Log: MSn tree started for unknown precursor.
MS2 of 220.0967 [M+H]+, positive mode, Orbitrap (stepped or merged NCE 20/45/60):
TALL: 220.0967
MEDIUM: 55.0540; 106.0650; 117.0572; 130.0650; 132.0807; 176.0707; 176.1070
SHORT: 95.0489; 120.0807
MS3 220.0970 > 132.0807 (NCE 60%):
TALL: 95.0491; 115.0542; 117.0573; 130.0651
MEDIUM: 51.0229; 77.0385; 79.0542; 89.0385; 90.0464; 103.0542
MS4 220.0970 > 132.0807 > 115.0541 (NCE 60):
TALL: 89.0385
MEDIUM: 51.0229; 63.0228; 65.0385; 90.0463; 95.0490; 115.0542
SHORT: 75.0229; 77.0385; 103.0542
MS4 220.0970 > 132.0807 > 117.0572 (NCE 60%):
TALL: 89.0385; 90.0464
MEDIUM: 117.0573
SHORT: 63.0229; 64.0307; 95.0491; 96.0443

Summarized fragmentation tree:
C12H14NO3+ -(C3H4O3)-> C9H10N+ -(H3N)-> C9H7+
C12H14NO3+ -(C3H4O3)-> C9H10N+ -(CH3)-> C8H7N+
{"formula": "C12H13NO3", "smiles": "O=C(O)c1ccc(N2CCCCC2=O)cc1"}
